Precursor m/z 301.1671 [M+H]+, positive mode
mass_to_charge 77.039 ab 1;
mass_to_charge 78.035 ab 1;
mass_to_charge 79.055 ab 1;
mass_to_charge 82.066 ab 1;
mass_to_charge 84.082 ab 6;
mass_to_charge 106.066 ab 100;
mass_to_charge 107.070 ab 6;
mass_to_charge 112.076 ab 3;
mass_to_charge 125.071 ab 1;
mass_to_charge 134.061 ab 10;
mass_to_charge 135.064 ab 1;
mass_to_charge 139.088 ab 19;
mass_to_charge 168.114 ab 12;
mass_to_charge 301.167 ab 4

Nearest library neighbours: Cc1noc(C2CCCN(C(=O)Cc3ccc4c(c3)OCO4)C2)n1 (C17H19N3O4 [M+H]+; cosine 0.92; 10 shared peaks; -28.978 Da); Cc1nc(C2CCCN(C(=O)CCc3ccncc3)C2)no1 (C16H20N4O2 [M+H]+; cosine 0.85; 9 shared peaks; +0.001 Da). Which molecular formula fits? C16H20N4O2. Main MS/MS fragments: 168.114 C8H14N3O+; 139.088 C7H11N2O+; 134.061 C8H8NO+; 112.076 C6H10NO+; 106.066 C7H8N+; 84.082 C5H10N+. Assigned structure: Cc1noc(C2CCCN(C(=O)CCc3ccncc3)C2)n1. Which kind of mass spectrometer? Bruker timsTOF Pro 2. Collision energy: 40 eV. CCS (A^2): 167.8.
